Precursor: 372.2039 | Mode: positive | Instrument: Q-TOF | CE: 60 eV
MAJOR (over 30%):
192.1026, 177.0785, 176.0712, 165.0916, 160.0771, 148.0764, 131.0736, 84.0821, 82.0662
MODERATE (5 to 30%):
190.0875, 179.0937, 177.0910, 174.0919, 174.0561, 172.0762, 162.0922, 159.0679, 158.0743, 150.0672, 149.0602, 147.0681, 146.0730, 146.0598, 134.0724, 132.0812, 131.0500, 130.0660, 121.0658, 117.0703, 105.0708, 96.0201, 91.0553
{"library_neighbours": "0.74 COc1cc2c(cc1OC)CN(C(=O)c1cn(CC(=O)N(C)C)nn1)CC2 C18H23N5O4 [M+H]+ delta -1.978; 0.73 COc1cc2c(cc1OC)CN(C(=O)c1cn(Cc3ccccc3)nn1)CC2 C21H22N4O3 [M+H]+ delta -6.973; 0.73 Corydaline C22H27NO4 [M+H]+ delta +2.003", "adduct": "[M+H]+", "formula": "C19H25N5O3", "fragments": "192.1026 C11H14NO2+; 177.0785 C8H9N4O+; 176.0712 C10H10NO2+; 148.0764 C9H10NO+; 84.0821 C5H10N+", "diagnostic_ions": "84.0821 = tetrahydropyridinium (piperidine type)", "smiles": "C1CN(C(=O)c2cn(C3CCNCC3)nn2)Cc2cc(OC)c(OC)cc21"}
